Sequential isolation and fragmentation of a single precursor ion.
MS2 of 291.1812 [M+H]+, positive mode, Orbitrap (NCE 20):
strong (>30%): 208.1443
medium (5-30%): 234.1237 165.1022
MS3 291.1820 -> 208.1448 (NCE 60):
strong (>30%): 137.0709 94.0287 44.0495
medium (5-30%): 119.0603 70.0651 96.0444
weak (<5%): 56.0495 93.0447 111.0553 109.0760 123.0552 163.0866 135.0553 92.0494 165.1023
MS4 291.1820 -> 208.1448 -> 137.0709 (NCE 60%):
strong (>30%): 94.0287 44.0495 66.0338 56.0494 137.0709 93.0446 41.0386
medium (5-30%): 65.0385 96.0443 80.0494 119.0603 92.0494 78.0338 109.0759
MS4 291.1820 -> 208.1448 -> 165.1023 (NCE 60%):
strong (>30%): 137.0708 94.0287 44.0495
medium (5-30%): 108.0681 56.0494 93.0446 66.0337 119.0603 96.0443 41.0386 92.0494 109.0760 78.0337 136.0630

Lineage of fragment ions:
C15H23N4O2+ -(C4H5NO)-> C11H18N3O+ -(C4H9N)-> C7H9N2O+
C15H23N4O2+ -(C4H5NO)-> C11H18N3O+ -(C2H5N)-> C9H13N2O+
Q: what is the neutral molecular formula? C15H22N4O2
SMILES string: CCOc1cccc(N2CCN(C(=O)NC3CC3)CC2)n1
